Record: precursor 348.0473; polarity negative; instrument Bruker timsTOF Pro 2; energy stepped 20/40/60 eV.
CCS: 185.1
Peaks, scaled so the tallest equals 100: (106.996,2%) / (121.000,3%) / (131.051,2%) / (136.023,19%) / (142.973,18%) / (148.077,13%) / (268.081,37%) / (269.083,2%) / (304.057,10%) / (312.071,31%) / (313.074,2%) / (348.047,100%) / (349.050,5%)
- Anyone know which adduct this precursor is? [M-H]-
- Neutral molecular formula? C17H16ClNO3S
- Substructure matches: carboxylic acid; amide; benzene ring; thiophene; aryl chloride
- Structure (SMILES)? O=C(O)c1ccc(CCC(=O)N2CCc3sc(Cl)cc3C2)cc1
